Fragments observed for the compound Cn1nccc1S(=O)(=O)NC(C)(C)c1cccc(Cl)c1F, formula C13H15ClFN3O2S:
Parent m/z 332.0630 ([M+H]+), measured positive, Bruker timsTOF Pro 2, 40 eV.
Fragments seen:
79.981,5 = H2NO2S+
81.045,2
82.053,3 = C4H6N2+
83.061,76 = C4H7N2+
143.006,5
145.007,7 = C4H5N2O2S+
162.034,100
CCS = 163.3
